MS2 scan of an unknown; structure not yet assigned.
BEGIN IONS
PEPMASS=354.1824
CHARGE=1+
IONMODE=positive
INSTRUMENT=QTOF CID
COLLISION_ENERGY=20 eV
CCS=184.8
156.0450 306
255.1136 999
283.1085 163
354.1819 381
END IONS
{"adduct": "[M+H]+", "formula": "C20H23N3O3", "smiles": "COC1CC(C(=O)N2CCCC2)N(C(=O)c2cccc3ccncc23)C1"}
